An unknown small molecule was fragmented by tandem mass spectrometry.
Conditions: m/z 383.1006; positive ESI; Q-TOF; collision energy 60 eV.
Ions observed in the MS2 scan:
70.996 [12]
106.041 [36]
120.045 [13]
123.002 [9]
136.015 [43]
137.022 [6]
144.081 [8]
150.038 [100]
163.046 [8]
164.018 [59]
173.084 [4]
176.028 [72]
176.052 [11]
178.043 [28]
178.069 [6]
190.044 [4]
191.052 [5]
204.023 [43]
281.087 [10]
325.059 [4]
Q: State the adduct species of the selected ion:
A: [M+H]+
Q: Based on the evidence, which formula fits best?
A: C19H18N4OS2
Q: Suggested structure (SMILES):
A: Cc1ccc2c(c1)SCCCN2C(=O)c1sc(-c2ncccn2)nc1C
